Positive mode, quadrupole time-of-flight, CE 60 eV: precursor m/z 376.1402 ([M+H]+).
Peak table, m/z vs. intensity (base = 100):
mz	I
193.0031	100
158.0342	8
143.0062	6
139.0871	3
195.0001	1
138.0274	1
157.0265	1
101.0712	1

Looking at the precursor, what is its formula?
C17H22ClF3N3O+
Top-ranked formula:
C17H21ClF3N3O
How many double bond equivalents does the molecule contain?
7
Groups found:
tertiary amine; urea; benzene ring; piperidine; trifluoromethyl; aryl chloride
Can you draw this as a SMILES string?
C1CCNC(=O)N1C1CCN(Cc2ccc(Cl)c(C(F)(F)F)c2)CC1
